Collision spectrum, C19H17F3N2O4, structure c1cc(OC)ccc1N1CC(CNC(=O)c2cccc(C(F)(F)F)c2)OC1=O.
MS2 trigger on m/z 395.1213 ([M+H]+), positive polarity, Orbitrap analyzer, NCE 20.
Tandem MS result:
strong (>30%): 162.0914 173.0210 395.1217
medium (5-30%): 124.0555 136.0757 228.0634 351.1315
weak (<5%): 124.0757 180.0659 205.0979 206.0813 216.0632 224.0926 355.1093
